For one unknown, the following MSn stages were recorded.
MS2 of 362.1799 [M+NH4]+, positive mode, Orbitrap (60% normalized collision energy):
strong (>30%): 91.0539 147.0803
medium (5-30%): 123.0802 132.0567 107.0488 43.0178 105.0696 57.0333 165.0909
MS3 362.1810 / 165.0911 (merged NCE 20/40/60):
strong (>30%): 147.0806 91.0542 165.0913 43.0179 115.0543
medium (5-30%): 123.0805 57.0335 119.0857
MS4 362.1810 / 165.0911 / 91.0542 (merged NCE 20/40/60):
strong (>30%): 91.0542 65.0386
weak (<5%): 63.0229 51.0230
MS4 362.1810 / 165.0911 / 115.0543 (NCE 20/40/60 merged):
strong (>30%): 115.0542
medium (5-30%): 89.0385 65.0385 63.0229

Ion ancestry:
C16H28NO8+, minus C6H15NO6 gives C10H13O2+, minus C3H6O2 gives C7H7+
C16H28NO8+, minus C6H15NO6 gives C10H13O2+, minus CH6O2 gives C9H7+
{"formula": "C16H24O8", "class": "Carbohydrates and carbohydrate conjugates", "smiles": "COc1ccc(C(OC2OC(CO)C(O)C(O)C2O)C(C)O)cc1"}
